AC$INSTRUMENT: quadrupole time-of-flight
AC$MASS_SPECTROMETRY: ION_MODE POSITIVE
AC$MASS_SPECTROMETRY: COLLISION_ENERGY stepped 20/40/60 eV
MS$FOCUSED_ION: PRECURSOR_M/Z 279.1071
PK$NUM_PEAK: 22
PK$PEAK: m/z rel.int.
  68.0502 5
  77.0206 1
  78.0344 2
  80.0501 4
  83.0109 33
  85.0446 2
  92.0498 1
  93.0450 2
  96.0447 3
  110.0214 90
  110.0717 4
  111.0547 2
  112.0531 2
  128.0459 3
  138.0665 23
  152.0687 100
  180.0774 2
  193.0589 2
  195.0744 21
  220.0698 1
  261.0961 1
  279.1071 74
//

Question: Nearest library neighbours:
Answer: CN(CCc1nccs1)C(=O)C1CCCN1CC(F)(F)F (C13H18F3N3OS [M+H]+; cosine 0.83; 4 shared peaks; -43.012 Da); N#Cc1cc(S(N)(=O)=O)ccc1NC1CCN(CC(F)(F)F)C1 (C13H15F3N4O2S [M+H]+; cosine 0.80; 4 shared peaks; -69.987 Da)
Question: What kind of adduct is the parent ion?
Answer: [M+H]+
Question: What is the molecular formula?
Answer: C10H13F3N4O2
Question: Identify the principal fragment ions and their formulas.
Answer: 195.0744 C7H10F3N2O+; 152.0687 C6H9F3N+; 138.0665 C6H8N3O+; 110.0717 C5H8N3+; 110.0214 C3H3F3N+; 83.0109 C2H2F3+; 68.0502 C4H6N+
Question: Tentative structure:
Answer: Cc1nc(C(=O)NC2CC(NCC(F)(F)F)C2)no1
Question: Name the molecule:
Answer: 5-methyl-N-{3-[(2,2,2-trifluoroethyl)amino]cyclobutyl}-1,2,4-oxadiazole-3-carboxamide
